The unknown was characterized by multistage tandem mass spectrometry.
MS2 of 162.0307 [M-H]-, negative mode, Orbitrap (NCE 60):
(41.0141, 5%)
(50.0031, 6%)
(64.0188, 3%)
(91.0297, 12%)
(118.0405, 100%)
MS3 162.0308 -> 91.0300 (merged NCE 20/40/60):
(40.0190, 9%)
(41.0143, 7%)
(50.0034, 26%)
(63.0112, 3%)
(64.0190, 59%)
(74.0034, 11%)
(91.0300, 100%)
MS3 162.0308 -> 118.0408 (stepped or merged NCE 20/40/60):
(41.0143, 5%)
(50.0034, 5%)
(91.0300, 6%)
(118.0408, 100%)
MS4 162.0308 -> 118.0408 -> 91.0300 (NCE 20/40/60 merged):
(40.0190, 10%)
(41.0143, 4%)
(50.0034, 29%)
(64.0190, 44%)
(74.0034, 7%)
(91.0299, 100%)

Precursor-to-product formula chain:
C7H4N3O2- -(CO2)-> C6H4N3- -(CHN)-> C5H3N2-
Which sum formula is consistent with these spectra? C7H5N3O2. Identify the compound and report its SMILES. O=C(O)c1cnc2nc[nH]c2c1. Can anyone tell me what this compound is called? 3H-IMIDAZO[4,5-B]PYRIDINE-6-CARBOXYLIC ACID.
